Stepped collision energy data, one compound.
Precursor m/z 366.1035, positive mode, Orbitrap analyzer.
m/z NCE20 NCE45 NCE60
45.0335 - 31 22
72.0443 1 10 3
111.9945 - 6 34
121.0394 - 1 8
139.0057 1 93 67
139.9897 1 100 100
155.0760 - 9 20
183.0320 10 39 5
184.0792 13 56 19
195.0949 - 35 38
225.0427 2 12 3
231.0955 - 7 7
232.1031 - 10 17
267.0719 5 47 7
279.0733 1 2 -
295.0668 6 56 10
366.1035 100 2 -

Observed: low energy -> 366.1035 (C17H21ClN3O2S+) base peak; high energy -> 139.9897 (C6H3ClNO+) base peak.
Adduct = [M+H]+
Fragments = 225.0427 C10H10ClN2O2+; 195.0949 C10H15N2S+; 184.0792 C9H14NOS+; 183.0320 C8H8ClN2O+; 155.0760 C8H13NS+; 139.9897 C6H3ClNO+; 139.0057 C6H4ClN2+; 111.9945 C5H3ClN+
Formula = C17H20ClN3O2S
Smiles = c1(Cl)cnccc1C(=O)N1CCOC(c2nc(C(C)(C)C)cs2)C1
